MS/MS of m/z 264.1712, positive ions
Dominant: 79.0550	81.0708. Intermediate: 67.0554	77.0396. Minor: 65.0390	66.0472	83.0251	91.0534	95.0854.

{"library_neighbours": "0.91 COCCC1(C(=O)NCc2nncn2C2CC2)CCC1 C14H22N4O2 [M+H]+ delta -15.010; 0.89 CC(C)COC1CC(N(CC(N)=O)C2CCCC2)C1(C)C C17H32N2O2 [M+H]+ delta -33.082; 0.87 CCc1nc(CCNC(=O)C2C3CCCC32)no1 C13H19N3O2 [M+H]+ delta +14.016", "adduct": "[M+H-H2O]+", "candidate_formulas": "C14H23N3O3 (+1.9 ppm), C11H24FN3O4 (-2.1 ppm), C12H25F2N3S (+2.7 ppm), C8H24N7O2P (+5.6 ppm), C14H26ClF2N (+8.2 ppm); 10 CHNOPSFCl formulas within 10 ppm", "formula": "C14H23N3O3", "fragments": "81.0708 C6H9+, 79.0550 C6H7+, 67.0554 C5H7+", "smiles": "CCC(C(=O)NCc1nc(C)no1)C1(O)CCCCC1", "instrument": "Bruker timsTOF Pro 2", "collision_energy": "60 eV", "ccs": "166.2"}
